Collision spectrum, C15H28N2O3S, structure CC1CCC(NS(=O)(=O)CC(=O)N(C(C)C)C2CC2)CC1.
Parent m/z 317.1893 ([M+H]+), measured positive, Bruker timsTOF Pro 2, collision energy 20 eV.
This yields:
Peak m/z & norm. int. \\
97.101 & 5 \\
98.060 & 2 \\
98.097 & 2 \\
100.113 & 6 \\
114.128 & 13 \\
126.092 & 2 \\
162.022 & 22 \\
179.049 & 21 \\
204.070 & 100 \\
206.067 & 6 \\
221.096 & 28 \\
223.092 & 2 \\
317.189 & 9 \\
CCS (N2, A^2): 177.7
